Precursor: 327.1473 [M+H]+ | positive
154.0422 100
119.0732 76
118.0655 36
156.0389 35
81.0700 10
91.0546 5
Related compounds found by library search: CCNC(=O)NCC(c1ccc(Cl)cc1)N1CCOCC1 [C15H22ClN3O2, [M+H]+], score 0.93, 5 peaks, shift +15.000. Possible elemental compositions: C16H23ClN2O3 (+0.9 ppm), C14H22N4O3S (-3.8 ppm), C12H27N2O4PS (-8.9 ppm), C10H21F2N6O2P (-9.6 ppm); 44 CHNOPSFCl formulas within 10 ppm. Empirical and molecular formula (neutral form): C16H23ClN2O3. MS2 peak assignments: 154.0422 C8H9ClN+, 119.0732 C8H9N+, 118.0655 C8H8N+, 91.0546 C7H7+, 81.0700 C6H9+. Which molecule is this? 1-[2-(4-chlorophenyl)-2-methoxyethyl]-3-(4-hydroxycyclohexyl)urea. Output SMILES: COC(CNC(=O)NC1CCC(O)CC1)c1ccc(Cl)cc1. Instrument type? Bruker timsTOF Pro 2. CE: 40 eV. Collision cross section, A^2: 183.6.
